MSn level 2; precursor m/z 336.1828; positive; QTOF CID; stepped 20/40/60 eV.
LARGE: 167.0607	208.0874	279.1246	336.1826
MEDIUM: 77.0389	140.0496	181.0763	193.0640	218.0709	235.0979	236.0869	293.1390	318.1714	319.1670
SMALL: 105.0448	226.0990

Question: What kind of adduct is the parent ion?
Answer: [M+H]+
Question: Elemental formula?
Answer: C19H21N5O
Question: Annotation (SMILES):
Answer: N1(C(=O)c2ccc3c(C)nn(-c4ccccc4)c3n2)CCNC(C)C1
Question: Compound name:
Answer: (3R)-3-methyl-1-{3-methyl-1-phenyl-1H-pyrazolo[3,4-b]pyridine-6-carbonyl}piperazine
